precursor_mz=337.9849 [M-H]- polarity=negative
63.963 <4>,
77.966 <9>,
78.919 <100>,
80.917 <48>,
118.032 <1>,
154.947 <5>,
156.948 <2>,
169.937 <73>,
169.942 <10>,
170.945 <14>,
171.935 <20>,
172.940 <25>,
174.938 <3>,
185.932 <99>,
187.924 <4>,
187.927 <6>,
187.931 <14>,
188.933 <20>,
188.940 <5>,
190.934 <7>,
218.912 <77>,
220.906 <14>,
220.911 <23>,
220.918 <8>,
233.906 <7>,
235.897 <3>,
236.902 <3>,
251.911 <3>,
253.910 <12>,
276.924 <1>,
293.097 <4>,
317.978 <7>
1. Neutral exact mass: 338.9940
2. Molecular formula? C11H15BrFNO3S
3. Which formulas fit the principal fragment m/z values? 317.978 C11H13BrNO3S-; 218.912 C6H4BrO2S-; 172.940 C6H3BrF-; 78.919 Br-; 77.966 NO2S-
4. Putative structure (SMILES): CC(C)C(CO)NS(=O)(=O)c1cc(Br)ccc1F
5. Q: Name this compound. 5-bromo-2-fluoro-N-[(2S)-1-hydroxy-3-methylbutan-2-yl]benzene-1-sulfonamide
6. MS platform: Bruker timsTOF Pro 2
7. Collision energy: 40 eV
8. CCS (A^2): 161.4
